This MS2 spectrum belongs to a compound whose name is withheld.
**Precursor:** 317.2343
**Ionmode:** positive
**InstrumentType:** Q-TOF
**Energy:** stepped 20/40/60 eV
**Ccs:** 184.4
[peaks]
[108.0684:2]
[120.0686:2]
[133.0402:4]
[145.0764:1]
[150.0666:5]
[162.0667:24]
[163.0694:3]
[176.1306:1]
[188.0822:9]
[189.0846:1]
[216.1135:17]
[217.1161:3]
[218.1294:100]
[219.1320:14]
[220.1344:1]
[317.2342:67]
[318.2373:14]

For [M+H]+ the neutral molecule weighs 317.2343 - 1.0073 = 316.2270.
Q: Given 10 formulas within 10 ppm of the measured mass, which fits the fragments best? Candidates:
C15H29FN4O2 -1.4 ppm, 1%
C18H28N4O +2.3 ppm, 81%
C16H33N2O2P -3.0 ppm, 1%
C8H26F2N10O +3.5 ppm, 63%
C11H25FN10 +7.1 ppm, 3%
Top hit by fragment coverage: C18H28N4O [+2.3 ppm, RDBE 7]
Key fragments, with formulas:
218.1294 C12H16N3O+, loss of C6H13N
216.1135 C12H14N3O+, loss of C6H15N
188.0822 C10H10N3O+, loss of C8H19N
162.0667 C8H8N3O+, loss of C10H21N
150.0666 C7H8N3O+, loss of C11H21N
Assign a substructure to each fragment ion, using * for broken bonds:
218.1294 *C(=O)NCc1ccnc(N2CCCCC2)c1
216.1135 *C(=O)NCc1ccnc(N2CCCCC2)c1
162.0667 *c1cc(CNC(=O)N(*)C)ccn1
Pretty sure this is CN(CC1CCC1)C(=O)NCc1ccnc(N2CCCCC2)c1 - formula checks out as C18H28N4O.
